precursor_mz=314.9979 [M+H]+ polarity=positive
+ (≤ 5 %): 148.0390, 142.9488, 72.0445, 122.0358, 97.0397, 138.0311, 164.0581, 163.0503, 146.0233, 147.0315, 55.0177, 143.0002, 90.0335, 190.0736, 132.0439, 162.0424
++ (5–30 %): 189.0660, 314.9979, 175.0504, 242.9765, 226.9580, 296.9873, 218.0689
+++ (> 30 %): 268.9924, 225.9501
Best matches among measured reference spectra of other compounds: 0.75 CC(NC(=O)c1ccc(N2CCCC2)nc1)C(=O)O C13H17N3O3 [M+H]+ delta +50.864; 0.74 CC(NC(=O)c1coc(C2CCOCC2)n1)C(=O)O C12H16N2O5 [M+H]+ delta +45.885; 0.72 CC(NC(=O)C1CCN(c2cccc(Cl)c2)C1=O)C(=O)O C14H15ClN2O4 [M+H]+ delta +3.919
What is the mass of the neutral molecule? 313.9902
Deduce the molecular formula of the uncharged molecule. C11H11BrN2O4
Peak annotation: 296.9873 C11H10BrN2O3+, 268.9924 C10H10BrN2O2+, 242.9765 C8H8BrN2O2+, 226.9580 C8H6BrNO2+, 225.9501 C8H5BrNO2+, 218.0689 C11H10N2O3+, 189.0660 C10H9N2O2+, 175.0504 C9H7N2O2+
From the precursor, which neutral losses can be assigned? H2O (water) to 296.9873
Which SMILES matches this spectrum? CC(O)C(=O)NN=Cc1cc2c(cc1Br)OCO2
Instrument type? Orbitrap ID-X
CE: merged NCE 20/30/60
